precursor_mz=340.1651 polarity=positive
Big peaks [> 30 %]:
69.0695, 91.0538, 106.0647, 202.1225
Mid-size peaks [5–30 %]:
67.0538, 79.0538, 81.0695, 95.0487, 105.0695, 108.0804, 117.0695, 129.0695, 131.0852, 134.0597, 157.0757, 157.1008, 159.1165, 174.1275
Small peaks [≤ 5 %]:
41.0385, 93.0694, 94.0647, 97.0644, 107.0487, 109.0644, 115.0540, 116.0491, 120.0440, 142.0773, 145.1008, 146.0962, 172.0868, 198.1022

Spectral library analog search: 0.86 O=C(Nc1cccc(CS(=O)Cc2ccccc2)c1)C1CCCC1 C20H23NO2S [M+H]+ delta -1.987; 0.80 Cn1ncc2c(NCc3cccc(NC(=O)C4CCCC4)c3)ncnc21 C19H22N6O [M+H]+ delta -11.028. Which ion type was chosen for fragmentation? [M+H]+. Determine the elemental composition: C19H21N3O3. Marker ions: 91.0538 = benzyl/tropylium. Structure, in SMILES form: O=C(O)c1cccc(NCc2cccc(NC(=O)C3CCCC3)c2)n1. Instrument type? Orbitrap ID-X. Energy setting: NCE 60%.
